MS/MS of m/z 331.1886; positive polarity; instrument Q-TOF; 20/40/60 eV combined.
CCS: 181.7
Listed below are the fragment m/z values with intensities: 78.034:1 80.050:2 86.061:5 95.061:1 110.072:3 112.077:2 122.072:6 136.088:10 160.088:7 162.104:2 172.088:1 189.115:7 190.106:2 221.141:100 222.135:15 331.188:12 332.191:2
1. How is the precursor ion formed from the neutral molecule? [M+H]+
2. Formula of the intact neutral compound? C16H22N6O2
3. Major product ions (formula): 221.141 C11H17N4O+, 189.115 C10H13N4+, 160.088 C9H10N3+, 136.088 C7H10N3+, 122.072 C6H8N3+, 86.061 C4H8NO+
4. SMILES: COC1CC(c2nc(C3CC3)n[nH]2)N(Cc2noc(C3CC3)n2)C1
